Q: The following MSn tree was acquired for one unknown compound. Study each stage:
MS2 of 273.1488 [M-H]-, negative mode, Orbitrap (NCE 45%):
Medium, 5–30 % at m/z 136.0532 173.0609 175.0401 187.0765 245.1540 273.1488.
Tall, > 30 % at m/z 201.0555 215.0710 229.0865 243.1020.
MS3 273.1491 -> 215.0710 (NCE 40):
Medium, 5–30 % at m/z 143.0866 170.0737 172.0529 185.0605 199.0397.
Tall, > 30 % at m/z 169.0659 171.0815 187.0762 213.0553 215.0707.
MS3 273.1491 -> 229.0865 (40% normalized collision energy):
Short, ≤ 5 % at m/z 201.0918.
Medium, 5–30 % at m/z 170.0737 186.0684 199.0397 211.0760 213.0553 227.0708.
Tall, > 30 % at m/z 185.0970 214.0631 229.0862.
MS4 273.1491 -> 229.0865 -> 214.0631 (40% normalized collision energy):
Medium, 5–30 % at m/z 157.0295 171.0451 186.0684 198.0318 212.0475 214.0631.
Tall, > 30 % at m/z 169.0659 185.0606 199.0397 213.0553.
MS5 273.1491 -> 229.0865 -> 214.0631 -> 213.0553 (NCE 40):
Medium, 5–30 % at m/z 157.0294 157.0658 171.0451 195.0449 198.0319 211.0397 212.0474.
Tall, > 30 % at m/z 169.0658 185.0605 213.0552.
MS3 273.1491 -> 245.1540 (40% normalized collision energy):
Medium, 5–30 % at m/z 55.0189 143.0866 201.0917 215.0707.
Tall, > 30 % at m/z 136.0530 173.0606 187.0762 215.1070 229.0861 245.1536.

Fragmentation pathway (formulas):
C17H21O3- -(C4H10)-> C13H11O3-
C17H21O3- -(C3H8)-> C14H13O3- -(CH3)-> C13H10O3- -(H)-> C13H9O3-
C17H21O3- -(CO)-> C16H21O2-
Formula	C17H22O3
Smiles	C(=C(C)C=Cc1cc(O)c(C)c(O)c1C=O)C(C)CC
